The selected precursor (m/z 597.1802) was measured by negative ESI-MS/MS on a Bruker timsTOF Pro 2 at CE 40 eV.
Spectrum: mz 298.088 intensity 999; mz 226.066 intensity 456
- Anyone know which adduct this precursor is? [2M-H]-
- Which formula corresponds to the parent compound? C12H17N3O4S
- What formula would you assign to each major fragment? 226.066 C9H12N3O2S-
- Ring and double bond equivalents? 6
- Tentative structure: O=C(O)CCNc1cc(S(=O)(=O)N2CCCC2)ccn1
